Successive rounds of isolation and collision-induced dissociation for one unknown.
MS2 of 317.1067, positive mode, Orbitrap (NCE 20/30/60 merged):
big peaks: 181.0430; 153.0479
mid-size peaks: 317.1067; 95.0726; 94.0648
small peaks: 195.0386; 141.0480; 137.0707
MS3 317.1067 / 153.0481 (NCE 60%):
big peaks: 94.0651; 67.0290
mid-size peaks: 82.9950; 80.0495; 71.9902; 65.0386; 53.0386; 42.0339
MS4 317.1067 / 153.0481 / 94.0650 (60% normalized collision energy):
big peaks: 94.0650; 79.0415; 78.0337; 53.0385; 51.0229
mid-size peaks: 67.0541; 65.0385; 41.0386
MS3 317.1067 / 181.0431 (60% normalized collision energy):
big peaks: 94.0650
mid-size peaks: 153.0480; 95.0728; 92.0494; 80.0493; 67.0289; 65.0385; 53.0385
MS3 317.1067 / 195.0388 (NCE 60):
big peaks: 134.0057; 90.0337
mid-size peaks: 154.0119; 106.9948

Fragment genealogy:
C15H17N4O2S+, minus C8H8N2O2 gives C7H9N2S+, minus CHNS gives C6H8N+
C15H17N4O2S+, minus C7H8N2O gives C8H9N2OS+
ADDUCT	[M+H]+
FORMULA	C15H16N4O2S
SMILES	Cc1cc(C)nc(SCC(=O)NN=Cc2cccc(O)c2)n1
NAME	2-[(4,6-dimethyl-2-pyrimidinyl)sulfanyl]-N'-(3-hydroxybenzylidene)acetohydrazide
